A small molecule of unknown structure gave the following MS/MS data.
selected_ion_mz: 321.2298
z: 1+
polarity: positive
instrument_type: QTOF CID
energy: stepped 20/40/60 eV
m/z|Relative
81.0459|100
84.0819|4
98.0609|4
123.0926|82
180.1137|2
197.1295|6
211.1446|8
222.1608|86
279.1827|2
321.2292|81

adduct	[M+H]+
neutral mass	320.2212
fragments	222.1608 C12H20N3O+; 211.1446 C11H19N2O2+; 197.1295 C10H17N2O2+; 123.0926 C7H11N2+; 98.0609 C5H8NO+; 84.0819 C5H10N+; 81.0459 C4H5N2+
formula	C17H28N4O2
rdbe	6
smiles	COC1CC(C(=O)N2CCCC2)N(Cc2ccnn2C(C)C)C1
